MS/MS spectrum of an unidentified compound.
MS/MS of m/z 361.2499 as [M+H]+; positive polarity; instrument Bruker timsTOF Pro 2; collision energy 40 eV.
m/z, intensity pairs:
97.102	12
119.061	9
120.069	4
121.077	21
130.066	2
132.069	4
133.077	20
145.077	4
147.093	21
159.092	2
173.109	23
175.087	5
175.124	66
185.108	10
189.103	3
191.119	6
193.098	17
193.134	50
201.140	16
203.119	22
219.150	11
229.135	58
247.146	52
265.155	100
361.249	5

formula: C21H32N2O3
groups: amide, alcohol, aniline nitrogen, benzene ring, piperidine
smiles: CC(OC1CCCCCC1)C(=O)Nc1ccccc1N1CCC(O)CC1
